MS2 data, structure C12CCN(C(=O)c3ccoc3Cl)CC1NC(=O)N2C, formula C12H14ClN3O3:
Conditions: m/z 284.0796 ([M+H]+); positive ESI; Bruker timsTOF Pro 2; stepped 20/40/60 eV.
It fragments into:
[72.9842:12];
[86.9635:15];
[100.9796:3];
[128.9748:100];
[284.0801:34]
CCS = 155.8
